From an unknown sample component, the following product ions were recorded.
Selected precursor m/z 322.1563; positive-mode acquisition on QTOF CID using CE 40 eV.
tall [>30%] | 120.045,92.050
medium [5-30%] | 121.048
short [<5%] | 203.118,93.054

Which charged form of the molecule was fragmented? [M+H]+
What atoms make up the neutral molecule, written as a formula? C19H19N3O2
Any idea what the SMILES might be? c1(C2CCCCN2C(=O)c2ccc(C)nc2)nc2ccccc2o1
